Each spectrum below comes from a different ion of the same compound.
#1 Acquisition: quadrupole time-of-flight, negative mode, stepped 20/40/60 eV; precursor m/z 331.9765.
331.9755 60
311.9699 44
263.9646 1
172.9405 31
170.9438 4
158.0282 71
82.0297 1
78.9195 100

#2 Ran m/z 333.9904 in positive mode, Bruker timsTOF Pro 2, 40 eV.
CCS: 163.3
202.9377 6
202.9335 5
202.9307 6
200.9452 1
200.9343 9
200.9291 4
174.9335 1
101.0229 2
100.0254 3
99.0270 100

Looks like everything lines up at 332.9838 from 331.9765 as [M-H]-, 332.9831 from 333.9904 as [M+H]+ neutral.
- What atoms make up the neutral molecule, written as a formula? C12H13BrFNO2S
- What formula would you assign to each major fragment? from the [M-H]- precursor, 311.9699 C12H11BrNO2S-, 172.9405 C6H3BrF-, 158.0282 C6H8NO2S-, 78.9195 Br-
- What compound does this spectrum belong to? 5-bromo-2-fluoro-N-[(3-hydroxythiolan-3-yl)methyl]benzamide
- Output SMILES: O=C(NCC1(O)CCSC1)c1cc(Br)ccc1F
